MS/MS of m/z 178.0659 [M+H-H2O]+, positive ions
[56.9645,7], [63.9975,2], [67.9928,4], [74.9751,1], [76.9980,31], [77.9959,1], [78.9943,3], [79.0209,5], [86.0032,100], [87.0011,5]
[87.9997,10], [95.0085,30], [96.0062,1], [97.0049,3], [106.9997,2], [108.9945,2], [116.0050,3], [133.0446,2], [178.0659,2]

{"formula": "C10H10FNO2", "groups": "carboxylic acid, secondary amine, benzene ring, aryl fluoride", "smiles": "O=C(O)c1cc(F)cc2c1CNCC2", "instrument": "Orbitrap ID-X", "collision_energy": "NCE 45%"}
